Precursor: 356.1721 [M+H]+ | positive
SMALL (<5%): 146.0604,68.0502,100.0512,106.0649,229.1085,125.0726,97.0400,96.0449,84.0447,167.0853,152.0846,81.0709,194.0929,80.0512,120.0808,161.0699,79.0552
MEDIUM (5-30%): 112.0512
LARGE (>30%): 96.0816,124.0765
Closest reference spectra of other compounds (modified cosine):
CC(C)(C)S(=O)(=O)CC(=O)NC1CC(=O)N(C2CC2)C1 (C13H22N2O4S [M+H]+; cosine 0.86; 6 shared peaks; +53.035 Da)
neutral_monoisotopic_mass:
355.1644
Possible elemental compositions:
C18H21N5O3 (+1.1 ppm), C18H24ClF2N3 (+6.0 ppm), C18H26FNO3S (+8.7 ppm); 48 CHNOPSFCl formulas within 10 ppm
Provide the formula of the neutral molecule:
C18H21N5O3
Which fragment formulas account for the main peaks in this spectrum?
124.0765 C7H10NO+, 112.0512 C4H6N3O+, 96.0816 C6H10N+
double_bond_equivalents:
11
SMILES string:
N(C(=O)C1=NN(c2ccc(C)cc2)C(=O)CN1)C1CC(=O)N(C2CC2)C1
Instrument:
Bruker timsTOF Pro 2
Which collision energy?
40 eV
Collision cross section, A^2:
197.5
